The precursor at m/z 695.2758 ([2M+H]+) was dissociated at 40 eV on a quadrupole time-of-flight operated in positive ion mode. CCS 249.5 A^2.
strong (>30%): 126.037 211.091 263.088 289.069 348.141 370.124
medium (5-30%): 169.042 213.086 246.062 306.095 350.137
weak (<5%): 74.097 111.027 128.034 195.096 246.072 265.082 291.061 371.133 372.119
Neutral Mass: 347.1337
Formula: C14H25N3O3S2
Fragments: 348.141 C14H26N3O3S2+; 263.088 C10H19N2O2S2+; 211.091 C10H15N2OS+
Groups: sulfonamide; urea; thiophene
Name: 1-{2-[5-(diethylsulfamoyl)thiophen-2-yl]ethyl}-3-(propan-2-yl)urea
Smiles: CCN(CC)S(=O)(=O)c1ccc(CCNC(=O)NC(C)C)s1
